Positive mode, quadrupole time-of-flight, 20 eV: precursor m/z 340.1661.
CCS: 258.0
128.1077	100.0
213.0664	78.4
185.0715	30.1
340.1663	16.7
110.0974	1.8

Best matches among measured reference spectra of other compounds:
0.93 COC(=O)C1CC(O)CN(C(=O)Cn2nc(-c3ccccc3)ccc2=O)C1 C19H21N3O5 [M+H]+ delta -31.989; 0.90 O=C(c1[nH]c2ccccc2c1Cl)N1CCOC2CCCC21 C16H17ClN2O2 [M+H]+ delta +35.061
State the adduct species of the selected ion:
[M+H]+
Formula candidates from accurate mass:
C19H21N3O3 (+1.6 ppm), C11H22F5N3O3 (+2.0 ppm), C16H25ClF3NO (+3.4 ppm), C14H30ClN3S2 (+5.5 ppm), C15H27ClFNO4 (-7.2 ppm); 44 CHNOPSFCl formulas within 10 ppm
Q: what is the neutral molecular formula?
C19H21N3O3
Unsaturation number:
11
Structural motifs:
amide, alcohol, benzene ring, pyrrolidine
Suggested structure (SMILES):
O=C(Cn1nc(-c2ccccc2)ccc1=O)N1CC2CCC(O)C2C1
